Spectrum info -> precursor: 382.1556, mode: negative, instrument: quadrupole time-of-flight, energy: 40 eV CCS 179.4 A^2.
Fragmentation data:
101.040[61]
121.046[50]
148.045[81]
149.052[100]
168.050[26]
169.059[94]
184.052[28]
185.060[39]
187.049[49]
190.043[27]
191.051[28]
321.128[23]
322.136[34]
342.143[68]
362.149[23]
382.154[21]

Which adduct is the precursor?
[M-H]-
Give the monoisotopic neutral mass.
383.1621
Calculated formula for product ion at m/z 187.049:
C8H6F3N2-
Neutral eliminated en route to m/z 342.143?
F2H2
Composition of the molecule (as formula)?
C19H21F4N3O
How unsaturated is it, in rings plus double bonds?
9
Top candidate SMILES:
CC(C)(CNC(=O)C1CCc2[nH]nc(C(F)(F)F)c2C1)c1cccc(F)c1
Compound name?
N-[2-(3-fluorophenyl)-2-methylpropyl]-3-(trifluoromethyl)-4,5,6,7-tetrahydro-1H-indazole-5-carboxamide
